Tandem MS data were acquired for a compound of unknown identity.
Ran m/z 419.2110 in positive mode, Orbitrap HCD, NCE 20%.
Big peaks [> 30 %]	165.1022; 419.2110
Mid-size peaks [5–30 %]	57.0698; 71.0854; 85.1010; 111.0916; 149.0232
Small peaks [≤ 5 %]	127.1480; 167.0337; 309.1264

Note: [M+H]+ assumed; M = 419.2110 - 1.0073 = 418.2037 Da.
62 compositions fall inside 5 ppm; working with C21H30N4O3S (-0.3 ppm; RDBE 9).
Peak-by-peak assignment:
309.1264 C15H21N2O3S+, loss of C6H10N2
165.1022 C9H13N2O+, loss of C12H18N2O2S
111.0916 C6H11N2+, loss of C15H20N2O3S
Substructure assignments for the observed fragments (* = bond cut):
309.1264 *CCC(=O)N1CCN(S(=O)(=O)c2ccc(C)c(C)c2)CC1
165.1022 *C(=O)CCn1nc(C)c(C)c1C
111.0916 *n1nc(C)c(C)c1C
This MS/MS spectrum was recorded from Cc1ccc(S(=O)(=O)N2CCN(C(=O)CCn3nc(C)c(C)c3C)CC2)cc1C, which has the formula C21H30N4O3S.
